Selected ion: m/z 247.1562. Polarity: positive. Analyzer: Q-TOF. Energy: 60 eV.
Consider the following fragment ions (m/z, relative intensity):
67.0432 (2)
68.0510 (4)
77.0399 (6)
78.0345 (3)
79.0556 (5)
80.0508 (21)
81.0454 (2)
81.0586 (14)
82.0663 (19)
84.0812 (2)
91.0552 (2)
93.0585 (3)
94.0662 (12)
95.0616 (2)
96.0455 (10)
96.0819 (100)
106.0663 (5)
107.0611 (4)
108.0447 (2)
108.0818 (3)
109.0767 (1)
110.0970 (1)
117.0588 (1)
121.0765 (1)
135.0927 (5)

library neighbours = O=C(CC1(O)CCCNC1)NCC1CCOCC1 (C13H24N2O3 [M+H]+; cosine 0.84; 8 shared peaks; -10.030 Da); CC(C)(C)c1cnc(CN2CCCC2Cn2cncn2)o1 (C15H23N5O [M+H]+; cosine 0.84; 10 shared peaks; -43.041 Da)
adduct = [M+H]+
formula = C13H18N4O
precursor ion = C13H19N4O+
groups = tertiary amine; pyrrolidine; pyrazole
smiles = Cc1cc(CN2CCCC2Cn2cccn2)no1
